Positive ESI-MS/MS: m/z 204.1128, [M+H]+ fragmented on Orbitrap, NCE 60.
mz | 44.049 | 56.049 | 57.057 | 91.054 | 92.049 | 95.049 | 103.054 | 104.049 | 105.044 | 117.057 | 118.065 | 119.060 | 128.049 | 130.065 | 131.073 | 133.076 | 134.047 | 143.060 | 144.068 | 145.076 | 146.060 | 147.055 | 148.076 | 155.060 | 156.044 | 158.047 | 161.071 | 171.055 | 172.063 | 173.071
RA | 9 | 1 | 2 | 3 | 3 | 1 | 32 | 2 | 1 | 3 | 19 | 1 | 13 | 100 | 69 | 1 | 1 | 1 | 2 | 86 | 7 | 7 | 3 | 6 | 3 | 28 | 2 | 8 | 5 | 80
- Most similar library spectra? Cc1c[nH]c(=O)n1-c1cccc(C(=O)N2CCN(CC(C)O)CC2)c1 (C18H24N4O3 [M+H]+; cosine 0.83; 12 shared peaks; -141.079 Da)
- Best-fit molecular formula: C11H13N3O
- What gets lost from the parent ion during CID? CH5N (methylamine) to 173.071
- What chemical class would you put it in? Organoheterocyclic compounds / Benzimidazoles
- Compound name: Sumanirole
- Structure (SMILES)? c12cccc3c1n(c(=O)[nH]2)CC(NC)C3
